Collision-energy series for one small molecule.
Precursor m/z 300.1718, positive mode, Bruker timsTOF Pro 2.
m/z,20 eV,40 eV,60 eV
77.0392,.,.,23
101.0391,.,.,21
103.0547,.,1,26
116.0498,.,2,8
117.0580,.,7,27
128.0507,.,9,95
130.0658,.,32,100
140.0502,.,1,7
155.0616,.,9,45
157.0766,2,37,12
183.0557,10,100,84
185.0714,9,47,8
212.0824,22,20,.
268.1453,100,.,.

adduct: [M+H]+
formula: C17H21N3O2
smiles: CCC1CCN1C(=O)c1cnn(-c2ccccc2)c1COC
